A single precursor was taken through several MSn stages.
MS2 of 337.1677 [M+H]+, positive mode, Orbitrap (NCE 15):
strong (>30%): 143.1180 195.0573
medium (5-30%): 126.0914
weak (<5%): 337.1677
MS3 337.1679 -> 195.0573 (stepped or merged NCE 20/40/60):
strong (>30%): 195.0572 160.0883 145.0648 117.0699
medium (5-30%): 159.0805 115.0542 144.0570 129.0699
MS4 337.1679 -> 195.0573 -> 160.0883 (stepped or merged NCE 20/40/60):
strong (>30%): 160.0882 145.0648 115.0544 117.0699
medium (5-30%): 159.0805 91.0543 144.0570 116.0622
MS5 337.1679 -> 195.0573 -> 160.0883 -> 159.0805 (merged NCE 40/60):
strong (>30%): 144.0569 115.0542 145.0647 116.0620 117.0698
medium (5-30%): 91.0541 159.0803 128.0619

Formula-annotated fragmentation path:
C18H26ClN2O2+ -(C7H14N2O)-> C11H12ClO+ -(Cl)-> C11H12O+ -(H)-> C11H11O+
1. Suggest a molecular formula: C18H25ClN2O2
2. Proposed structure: COc1ccc2c(c1Cl)C(NC1CCN(C(C)=O)CC1)CCC2
